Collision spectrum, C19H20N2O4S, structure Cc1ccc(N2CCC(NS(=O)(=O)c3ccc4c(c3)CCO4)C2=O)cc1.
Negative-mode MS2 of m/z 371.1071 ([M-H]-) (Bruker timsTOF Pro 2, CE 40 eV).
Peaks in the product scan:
MZ=119.0507|INT=42 / MZ=183.0127|INT=178 / MZ=191.0045|INT=33 / MZ=198.0236|INT=27 / MZ=224.0392|INT=999 /
MZ=252.0342|INT=64
